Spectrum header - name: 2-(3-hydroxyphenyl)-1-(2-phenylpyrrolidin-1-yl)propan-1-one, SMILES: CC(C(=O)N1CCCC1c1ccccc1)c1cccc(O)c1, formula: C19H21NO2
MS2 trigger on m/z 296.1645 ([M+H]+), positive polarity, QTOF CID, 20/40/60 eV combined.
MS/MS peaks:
strong (>30%): 91.0553 121.0657 131.0865 148.1127 296.1651
medium (5-30%): 77.0398 93.0707 103.0551 115.0552 116.0629 129.0706
weak (<5%): 150.0922
CCS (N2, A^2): 169.9
